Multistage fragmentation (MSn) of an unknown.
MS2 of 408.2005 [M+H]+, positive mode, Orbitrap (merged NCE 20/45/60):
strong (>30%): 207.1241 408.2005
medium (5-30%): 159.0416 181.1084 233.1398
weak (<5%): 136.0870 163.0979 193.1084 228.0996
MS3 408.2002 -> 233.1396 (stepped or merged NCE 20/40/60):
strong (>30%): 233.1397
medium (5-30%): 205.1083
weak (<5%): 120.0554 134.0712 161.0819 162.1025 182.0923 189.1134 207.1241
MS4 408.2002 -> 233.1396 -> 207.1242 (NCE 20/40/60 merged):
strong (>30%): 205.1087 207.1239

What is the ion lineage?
C20H25F3N5O+ -(C8H8F3N)-> C12H17N4O+ -(C2H2)-> C10H15N4O+
1. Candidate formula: C20H24F3N5O
2. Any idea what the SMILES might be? FC(F)(F)c1cccc(CN2CCN(c3nccc(N4CCOCC4)n3)CC2)c1
